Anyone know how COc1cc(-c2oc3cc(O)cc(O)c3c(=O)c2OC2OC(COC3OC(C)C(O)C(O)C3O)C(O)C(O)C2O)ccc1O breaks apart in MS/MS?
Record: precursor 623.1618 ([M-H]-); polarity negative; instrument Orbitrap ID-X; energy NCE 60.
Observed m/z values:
(315.050, 0.37)
(314.042, 0.30)
(300.027, 0.79)
(299.019, 1.00)
(287.055, 0.04)
(286.047, 0.04)
(285.040, 0.14)
(272.032, 0.09)
(271.024, 0.55)
(259.060, 0.02)
(257.045, 0.08)
(255.029, 0.20)
(244.037, 0.04)
(243.029, 0.29)
(227.034, 0.04)
(151.003, 0.04)
